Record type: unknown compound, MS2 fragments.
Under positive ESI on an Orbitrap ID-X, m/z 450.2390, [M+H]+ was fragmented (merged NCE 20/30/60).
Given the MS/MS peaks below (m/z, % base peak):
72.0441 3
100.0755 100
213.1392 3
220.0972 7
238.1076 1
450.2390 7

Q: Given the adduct [M+H]+, what is the neutral mass? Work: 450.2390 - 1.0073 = 449.2317 Da.
Even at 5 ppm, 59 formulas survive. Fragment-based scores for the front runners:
C26H31N3O4 +0.6 ppm, 100%
C19H31N9O2S -0.9 ppm, 100%
C23H32FN3O5 -1.9 ppm, 100%
C21H32ClN7O2 +2.5 ppm, 100%
Coverage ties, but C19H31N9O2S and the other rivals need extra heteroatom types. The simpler C26H31N3O4 is right (+0.6 ppm; RDBE 13).
So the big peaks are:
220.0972 C12H14NO3+, loss of C14H18N2O
100.0755 C5H10NO+, loss of C21H22N2O3
Parts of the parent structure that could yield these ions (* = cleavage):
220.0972 *C(=O)c1ccc(OCCCNC(C)=O)cc1
100.0755 *CCCNC(C)=O
ID: CC(=O)NCCCOc1ccc(C(=O)N2CCC(N3C(=O)CCc4ccccc43)CC2)cc1  FORMULA: C26H31N3O4
